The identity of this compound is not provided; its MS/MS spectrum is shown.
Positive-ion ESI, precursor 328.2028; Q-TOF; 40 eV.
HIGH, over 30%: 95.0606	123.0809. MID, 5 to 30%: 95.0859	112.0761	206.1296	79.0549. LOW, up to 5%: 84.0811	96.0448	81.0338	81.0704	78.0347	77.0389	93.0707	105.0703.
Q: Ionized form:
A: [M+H]+
Q: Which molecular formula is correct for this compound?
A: C19H25N3O2
Q: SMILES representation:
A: O=C(Nc1ccncc1)C1CCN(C(=O)C2C3CCCCC32)CC1
